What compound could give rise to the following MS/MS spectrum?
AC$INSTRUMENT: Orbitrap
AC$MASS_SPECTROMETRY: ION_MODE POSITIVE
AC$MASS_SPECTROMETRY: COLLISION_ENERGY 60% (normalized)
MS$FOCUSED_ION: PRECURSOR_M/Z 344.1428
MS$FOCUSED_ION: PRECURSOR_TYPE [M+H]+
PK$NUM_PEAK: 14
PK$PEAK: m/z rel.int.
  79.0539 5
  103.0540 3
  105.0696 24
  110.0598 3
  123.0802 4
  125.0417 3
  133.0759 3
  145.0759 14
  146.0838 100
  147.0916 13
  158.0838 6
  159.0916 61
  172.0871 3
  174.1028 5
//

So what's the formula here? C18H21N3O2S. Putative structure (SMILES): O=S(=O)(NCCc1cn2cccc(C)c2n1)c1ccc(C)cc1C.
